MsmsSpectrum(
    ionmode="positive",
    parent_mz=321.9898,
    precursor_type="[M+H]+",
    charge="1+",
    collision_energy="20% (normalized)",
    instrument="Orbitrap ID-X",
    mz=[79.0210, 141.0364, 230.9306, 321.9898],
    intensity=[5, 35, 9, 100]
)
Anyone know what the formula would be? C14H12BrNOS
What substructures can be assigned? benzene ring; aryl bromide
Give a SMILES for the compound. S=c1nc(-c2ccc(Br)cc2)oc2c1CCCC2
Record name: 2-(4-bromophenyl)-5,6,7,8-tetrahydro-4H-1,3-benzoxazine-4-thione
